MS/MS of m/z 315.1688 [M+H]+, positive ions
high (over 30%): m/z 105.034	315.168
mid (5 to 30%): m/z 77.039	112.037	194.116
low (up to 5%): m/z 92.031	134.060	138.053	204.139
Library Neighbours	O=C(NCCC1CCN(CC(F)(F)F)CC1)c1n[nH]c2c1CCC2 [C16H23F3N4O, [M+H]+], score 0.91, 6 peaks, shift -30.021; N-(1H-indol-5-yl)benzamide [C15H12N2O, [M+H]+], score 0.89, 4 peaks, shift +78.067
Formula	C16H21F3N2O
Fragments	194.116 C9H15F3N+, 112.037 C3H5F3N+, 105.034 C7H5O+, 77.039 C6H5+
Rdbe	6
Smiles	O=C(NCCC1CCN(CC(F)(F)F)CC1)c1ccccc1
Instrument	Bruker timsTOF Pro 2
Collision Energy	20/40/60 eV combined
Ccs	165.8
